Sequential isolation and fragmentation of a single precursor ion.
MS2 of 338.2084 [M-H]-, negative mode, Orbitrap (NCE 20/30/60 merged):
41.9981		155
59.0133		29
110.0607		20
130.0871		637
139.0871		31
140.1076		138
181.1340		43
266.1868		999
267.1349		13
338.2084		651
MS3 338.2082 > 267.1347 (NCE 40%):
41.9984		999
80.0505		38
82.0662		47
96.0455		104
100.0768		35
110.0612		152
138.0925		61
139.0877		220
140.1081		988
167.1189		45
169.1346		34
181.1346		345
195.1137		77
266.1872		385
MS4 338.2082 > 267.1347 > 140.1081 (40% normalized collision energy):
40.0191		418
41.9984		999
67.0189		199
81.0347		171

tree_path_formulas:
C17H28N3O4- -(C4H9N)-> C13H19N2O4- -(C5H5NO3)-> C8H14NO-
{"formula": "C17H29N3O4", "smiles": "O=C(C1CCCN(C(=O)N2CCCC2)C1)N(CCC(=O)O)C(C)C"}
